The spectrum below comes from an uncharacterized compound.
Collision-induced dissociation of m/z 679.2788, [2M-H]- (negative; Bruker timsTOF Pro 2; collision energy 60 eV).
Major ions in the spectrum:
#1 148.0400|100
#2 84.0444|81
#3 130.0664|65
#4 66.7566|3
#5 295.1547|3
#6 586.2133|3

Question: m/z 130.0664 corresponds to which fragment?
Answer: C9H8N-
Question: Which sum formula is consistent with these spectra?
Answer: C19H20N2O4
Question: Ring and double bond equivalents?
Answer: 11
Question: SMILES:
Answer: CC1Oc2ccccc2N(CC(=O)N(C)Cc2ccc(O)cc2)C1=O
Question: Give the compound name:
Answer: N-[(4-hydroxyphenyl)methyl]-N-methyl-2-(2-methyl-3-oxo-3,4-dihydro-2H-1,4-benzoxazin-4-yl)acetamide
